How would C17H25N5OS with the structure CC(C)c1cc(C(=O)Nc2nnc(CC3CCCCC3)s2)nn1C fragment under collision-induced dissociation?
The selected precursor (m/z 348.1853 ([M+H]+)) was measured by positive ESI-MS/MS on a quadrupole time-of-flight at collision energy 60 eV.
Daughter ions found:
+ <5%: 81.0445 [C4H5N2+]	107.0607 [C6H7N2+]
++ 5-30%: 108.0685 [C6H8N2+]	136.0635
+++ >30%: 151.0872 [C8H11N2O+]
CCS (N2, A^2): 194.3
